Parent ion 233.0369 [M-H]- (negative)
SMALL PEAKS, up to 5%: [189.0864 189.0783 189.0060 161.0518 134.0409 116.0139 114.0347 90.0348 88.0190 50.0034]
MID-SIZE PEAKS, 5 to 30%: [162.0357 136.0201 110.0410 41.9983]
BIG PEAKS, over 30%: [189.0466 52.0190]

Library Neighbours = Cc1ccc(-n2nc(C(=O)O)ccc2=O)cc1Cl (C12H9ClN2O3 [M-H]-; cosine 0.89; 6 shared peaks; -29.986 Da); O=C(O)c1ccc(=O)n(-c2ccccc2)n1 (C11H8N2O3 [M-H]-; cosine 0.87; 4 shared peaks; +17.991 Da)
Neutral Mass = 234.0441
Formula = C11H7FN2O3
Precursor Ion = C11H6FN2O3-
Fragments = 189.0466 C10H6FN2O-, 41.9983 CNO-
Neutral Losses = CO2 (carbon dioxide) to 189.0466
Diagnostic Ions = 41.9983 = cyanate
Name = 1-(4-fluorophenyl)-6-oxo-1,6-dihydropyridazine-3-carboxylic acid
Smiles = O=C(O)c1ccc(=O)n(-c2ccc(F)cc2)n1
Instrument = Orbitrap ID-X, MSn scans merged into one pseudo-MS2
Collision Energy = stepped or merged NCE 15/20/40/60
